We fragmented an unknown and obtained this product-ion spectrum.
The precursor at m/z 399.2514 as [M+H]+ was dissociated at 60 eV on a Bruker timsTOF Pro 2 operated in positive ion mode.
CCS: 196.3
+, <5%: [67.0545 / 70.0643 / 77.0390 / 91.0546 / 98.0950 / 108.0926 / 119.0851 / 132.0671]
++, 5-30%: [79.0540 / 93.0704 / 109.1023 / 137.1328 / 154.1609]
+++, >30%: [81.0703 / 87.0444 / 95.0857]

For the [M+H]+ case the neutral comes to 399.2514 - 1.0073 = 398.2441 Da.
55 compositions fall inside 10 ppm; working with C20H34N2O6 (+6.1 ppm; RDBE 5).
Fragment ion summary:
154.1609 C10H20N+, loss of C10H15NO6
137.1328 C10H17+, loss of C10H18N2O6
132.0671 C5H10NO3+, loss of C15H25NO3
109.1023 C8H13+, loss of C12H22N2O6
95.0857 C7H11+, loss of C13H24N2O6
93.0704 C7H9+, loss of C13H26N2O6
87.0444 C4H7O2+, loss of C16H28N2O4
81.0703 C6H9+, loss of C14H26N2O6
79.0540 C6H7+, loss of C14H28N2O6
Substructures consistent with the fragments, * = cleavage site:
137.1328 *CC1(C)CC(*)CC(C)(C)C1
Candidate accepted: CC1(C)CC(NC(=O)C2COCCO2)CC(C)(CNC(=O)C2COCCO2)C1, C20H34N2O6.
